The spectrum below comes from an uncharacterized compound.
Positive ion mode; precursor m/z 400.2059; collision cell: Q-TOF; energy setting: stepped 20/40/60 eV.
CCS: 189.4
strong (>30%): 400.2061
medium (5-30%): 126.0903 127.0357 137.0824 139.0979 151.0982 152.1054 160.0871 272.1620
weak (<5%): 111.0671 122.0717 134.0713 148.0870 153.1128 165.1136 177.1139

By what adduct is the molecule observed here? [M+H]+
Predicted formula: C20H23F2N7
Which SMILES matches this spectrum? CN(Cc1ccc(F)c(F)c1)c1nnc(C2CCN(c3ncccn3)CC2)n1C
